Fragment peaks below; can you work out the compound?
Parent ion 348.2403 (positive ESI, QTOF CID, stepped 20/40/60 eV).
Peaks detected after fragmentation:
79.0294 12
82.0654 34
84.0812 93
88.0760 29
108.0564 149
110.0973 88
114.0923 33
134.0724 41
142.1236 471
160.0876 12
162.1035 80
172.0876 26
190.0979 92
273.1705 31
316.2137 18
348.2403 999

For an [M+H]+ ion, the uncharged species has mass 348.2403 - 1.0073 = 347.2330 Da.
Mass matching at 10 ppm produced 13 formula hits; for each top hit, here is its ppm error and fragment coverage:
C15H30FN5O3 -0.7 ppm, 89%
C16H34N3O3P -2.2 ppm, 76%
C18H29N5O2 +2.6 ppm, 100%
C17H34ClN3O2 -2.7 ppm, 76%
Record: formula C18H29N5O2; mass accuracy +2.6 ppm; RDBE 7; chosen by fragment support.
Interpretation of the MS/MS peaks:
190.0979 C10H12N3O+, loss of C8H18N2O
142.1236 C8H16NO+, loss of C10H14N4O
110.0973 C7H12N+, loss of C11H18N4O2
108.0564 C5H6N3+, loss of C13H24N2O2
84.0812 C5H10N+, loss of C13H20N4O2; tetrahydropyridinium (piperidine type)
The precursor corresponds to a C18H29N5O2 species with structure C1(NC(=O)C2CCN(c3cnccn3)CC2)CCCN(CCOC)C1.
